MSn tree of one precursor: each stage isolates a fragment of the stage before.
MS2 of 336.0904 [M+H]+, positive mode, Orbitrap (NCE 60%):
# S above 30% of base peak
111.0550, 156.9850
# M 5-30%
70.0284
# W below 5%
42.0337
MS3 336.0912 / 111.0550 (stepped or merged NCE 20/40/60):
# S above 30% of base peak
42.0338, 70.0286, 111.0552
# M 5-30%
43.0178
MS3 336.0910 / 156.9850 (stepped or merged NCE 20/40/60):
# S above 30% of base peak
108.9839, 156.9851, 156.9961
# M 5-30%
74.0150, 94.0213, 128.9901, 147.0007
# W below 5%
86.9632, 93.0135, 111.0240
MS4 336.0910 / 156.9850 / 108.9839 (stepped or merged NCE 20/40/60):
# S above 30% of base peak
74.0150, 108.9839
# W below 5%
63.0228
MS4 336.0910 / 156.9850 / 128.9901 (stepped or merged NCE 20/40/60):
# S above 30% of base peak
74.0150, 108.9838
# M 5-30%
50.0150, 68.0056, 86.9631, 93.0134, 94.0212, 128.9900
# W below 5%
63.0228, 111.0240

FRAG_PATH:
C16H16ClFN3O2+, minus C11H9ClFNO gives C5H7N2O+
C16H16ClFN3O2+, minus C9H13N3O gives C7H3ClFO+, minus CHFO gives C6H2Cl+
C16H16ClFN3O2+, minus C9H13N3O gives C7H3ClFO+, minus CO gives C6H3ClF+
Formula	C16H15ClFN3O2
Smiles	Cc1nccc(OC2CCN(C(=O)c3c(F)cccc3Cl)C2)n1
